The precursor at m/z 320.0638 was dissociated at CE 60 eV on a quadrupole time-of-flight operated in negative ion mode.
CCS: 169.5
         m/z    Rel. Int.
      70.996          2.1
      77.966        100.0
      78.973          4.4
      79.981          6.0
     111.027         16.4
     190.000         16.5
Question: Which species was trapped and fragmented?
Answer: [M-H]-
Question: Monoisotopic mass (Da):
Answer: 321.0705
Question: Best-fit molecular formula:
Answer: C12H19NO5S2
Question: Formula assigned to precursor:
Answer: C12H18NO5S2-
Question: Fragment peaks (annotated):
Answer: 190.000 C6H8NO2S2-, 111.027 C6H7S-, 77.966 NO2S-
Question: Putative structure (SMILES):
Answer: COCC(C)(CC(=O)O)NS(=O)(=O)c1sc(C)cc1C
Question: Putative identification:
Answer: 3-(3,5-dimethylthiophene-2-sulfonamido)-4-methoxy-3-methylbutanoic acid
